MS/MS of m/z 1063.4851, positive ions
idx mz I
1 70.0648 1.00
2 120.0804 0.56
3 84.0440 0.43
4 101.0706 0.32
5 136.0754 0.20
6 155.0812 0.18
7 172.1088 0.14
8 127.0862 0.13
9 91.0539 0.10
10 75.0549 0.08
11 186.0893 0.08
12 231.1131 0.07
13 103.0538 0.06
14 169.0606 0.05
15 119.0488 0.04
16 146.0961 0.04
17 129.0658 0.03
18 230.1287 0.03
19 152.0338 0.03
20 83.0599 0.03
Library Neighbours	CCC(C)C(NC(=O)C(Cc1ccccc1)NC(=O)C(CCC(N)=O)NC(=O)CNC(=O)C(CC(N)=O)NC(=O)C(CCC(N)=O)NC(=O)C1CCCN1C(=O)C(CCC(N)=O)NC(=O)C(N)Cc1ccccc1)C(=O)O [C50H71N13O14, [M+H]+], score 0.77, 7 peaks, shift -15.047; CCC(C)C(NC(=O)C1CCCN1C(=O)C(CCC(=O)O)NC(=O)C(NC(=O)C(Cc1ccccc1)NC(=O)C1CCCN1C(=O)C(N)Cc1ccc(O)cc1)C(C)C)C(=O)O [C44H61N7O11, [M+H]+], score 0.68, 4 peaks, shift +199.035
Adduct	[M+H]+
Formula	C54H66N10O13
Precursor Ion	C54H67N10O13+
Diagnostic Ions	136.0754 = tyrosine immonium; 120.0804 = phenylalanine immonium; 91.0539 = benzyl/tropylium; 70.0648 = pyrrolinium (proline/pyrrolidine immonium)
Name	chemerin C-terminal peptide
Smiles	CC(NC(=O)C(Cc1ccccc1)NC(=O)C(CCC(N)=O)NC(=O)CNC(=O)C1CCCN1C(=O)C(Cc1ccccc1)NC(=O)C(N)Cc1ccc(O)cc1)C(=O)NC(Cc1ccccc1)C(=O)NC(CO)C(=O)O
Instrument	Orbitrap ID-X
Collision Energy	NCE 60%
